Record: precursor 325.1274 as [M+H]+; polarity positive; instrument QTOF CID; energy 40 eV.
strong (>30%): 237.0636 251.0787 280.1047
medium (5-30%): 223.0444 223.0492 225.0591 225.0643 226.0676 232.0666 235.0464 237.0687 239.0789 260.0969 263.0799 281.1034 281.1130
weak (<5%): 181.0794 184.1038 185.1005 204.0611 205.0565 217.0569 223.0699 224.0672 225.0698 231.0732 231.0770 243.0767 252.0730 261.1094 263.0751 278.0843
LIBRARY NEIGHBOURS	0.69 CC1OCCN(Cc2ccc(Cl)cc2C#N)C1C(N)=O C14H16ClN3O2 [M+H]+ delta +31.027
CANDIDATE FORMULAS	C15H15F3N4O (+1.0 ppm), C13H20F3N2O2P (-4.1 ppm), C10H16N10OS (-8.6 ppm), C14H23Cl2FN2O (+9.2 ppm); 56 CHNOPSFCl formulas within 10 ppm
FORMULA	C15H15F3N4O
NEUTRAL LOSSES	CH3NO (formamide (or NH3 + CO)) to 280.1047
SMILES	NC(=O)C1CN(c2cc(C(F)(F)F)nc3ccccc23)CCN1
NAME	4-[2-(trifluoromethyl)quinolin-4-yl]piperazine-2-carboxamide
